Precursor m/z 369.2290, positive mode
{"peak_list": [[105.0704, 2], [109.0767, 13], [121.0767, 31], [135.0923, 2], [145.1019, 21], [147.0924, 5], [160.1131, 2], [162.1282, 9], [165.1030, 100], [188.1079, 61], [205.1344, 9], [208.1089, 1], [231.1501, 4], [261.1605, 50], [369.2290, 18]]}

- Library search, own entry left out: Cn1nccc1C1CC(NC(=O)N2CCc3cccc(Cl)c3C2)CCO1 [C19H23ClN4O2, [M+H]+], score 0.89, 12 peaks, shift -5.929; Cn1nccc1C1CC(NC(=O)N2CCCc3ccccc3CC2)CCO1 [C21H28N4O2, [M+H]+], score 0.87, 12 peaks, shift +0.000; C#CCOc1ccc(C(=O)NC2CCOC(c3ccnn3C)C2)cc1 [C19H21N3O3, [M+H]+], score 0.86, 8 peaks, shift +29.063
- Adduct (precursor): [M+H]+
- Formula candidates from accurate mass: C21H28N4O2 (+1.4 ppm), C17H33FO7 (+1.9 ppm), C11H29FN10OS (-3.6 ppm), C19H27F3N4 (+8.0 ppm); 41 CHNOPSFCl formulas within 10 ppm
- Which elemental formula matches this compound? C21H28N4O2
- Can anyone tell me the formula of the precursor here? C21H29N4O2+
- What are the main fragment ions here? 261.1605 C15H21N2O2+, 188.1079 C12H14NO+, 165.1030 C9H13N2O+
- Inferred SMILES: CCC1Cc2ccccc2CN1C(=O)NC1CCOC(c2ccnn2C)C1
- Which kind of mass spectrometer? Bruker timsTOF Pro 2
- CE: 20 eV
- CCS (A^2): 194.0
